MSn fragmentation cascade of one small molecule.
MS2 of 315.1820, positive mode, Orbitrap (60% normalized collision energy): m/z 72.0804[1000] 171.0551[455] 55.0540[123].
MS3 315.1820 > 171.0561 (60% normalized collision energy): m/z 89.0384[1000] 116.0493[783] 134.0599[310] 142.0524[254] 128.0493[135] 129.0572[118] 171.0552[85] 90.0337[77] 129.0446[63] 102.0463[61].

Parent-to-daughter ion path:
C17H23N4O2+ -(C7H16N2O)-> C10H7N2O+
Adduct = [M+H]+
Formula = C17H22N4O2
Smiles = N(C(=O)N1CCCC1)c1ccc2c(ccn2CC(=O)N(C)C)c1
